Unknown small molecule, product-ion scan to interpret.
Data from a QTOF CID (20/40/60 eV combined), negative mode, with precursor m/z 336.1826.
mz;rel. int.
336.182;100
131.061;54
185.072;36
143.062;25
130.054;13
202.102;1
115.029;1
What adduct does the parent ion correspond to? [M-H]-
Which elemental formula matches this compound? C19H23N5O
Which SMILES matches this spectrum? O=C(CCCc1nc2ccccc2[nH]1)N1CCCC1Cn1cccn1
Library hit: 4-(1H-1,3-benzodiazol-2-yl)-1-{2-[(1H-pyrazol-1-yl)methyl]pyrrolidin-1-yl}butan-1-one
